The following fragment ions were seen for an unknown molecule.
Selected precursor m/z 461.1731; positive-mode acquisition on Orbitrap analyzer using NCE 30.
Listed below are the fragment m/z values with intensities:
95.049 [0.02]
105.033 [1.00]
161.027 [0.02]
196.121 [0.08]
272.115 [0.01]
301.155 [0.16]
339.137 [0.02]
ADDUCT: [M+H]+
FORMULA: C23H28N2O6S
SMILES: CCOc1cc(NC(=O)c2ccccc2)c(OCC)cc1NC(=O)CC1CCS(=O)(=O)C1
